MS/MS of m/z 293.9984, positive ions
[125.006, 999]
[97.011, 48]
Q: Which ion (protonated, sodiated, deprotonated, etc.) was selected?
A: [M+H]+
Q: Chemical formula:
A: C9H6F3N3OS2
Q: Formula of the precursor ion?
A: C9H7F3N3OS2+
Q: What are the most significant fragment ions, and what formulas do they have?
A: 125.006 C6H5OS+, 97.011 C5H5S+
Q: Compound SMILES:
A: Cc1ccc(C(=O)Nc2nnc(C(F)(F)F)s2)s1
Q: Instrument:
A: Bruker timsTOF Pro 2
Q: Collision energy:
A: 40 eV
Q: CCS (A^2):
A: 156.3
